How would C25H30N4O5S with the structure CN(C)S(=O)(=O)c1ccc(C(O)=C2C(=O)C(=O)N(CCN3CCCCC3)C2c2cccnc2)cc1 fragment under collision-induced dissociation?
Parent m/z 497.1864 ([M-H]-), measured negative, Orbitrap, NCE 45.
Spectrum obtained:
BEGIN PEAKS
ion 64.9695: 0.18,
ion 108.0115: 0.62,
ion 207.0673: 0.54,
ion 223.0621: 0.27,
ion 235.0621: 0.10,
ion 244.0416: 0.16,
ion 271.0288: 0.23,
ion 287.0840: 0.36,
ion 315.0786: 1.00,
ion 343.0734: 0.15,
ion 389.1720: 0.18,
ion 497.1841: 0.12
END PEAKS
